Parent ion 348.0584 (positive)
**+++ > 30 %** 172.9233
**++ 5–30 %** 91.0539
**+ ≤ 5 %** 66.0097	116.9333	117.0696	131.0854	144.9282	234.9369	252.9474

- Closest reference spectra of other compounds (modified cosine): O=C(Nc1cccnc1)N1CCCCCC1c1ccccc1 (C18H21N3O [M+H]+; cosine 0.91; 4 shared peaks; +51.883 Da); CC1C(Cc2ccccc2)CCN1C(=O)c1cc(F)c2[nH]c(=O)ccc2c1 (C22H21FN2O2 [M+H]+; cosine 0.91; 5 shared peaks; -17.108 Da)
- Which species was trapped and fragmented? [M+H]+
- Formula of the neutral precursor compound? C17H18BrNO2
- Give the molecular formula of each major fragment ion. 172.9233 C5H2BrO2+, 117.0696 C9H9+, 116.9333 C3H2Br+, 91.0539 C7H7+
- What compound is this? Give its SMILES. O=C(c1ccc(Br)o1)N1CCC(Cc2ccccc2)CC1
- Which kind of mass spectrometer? Orbitrap ID-X
- CE: NCE 60
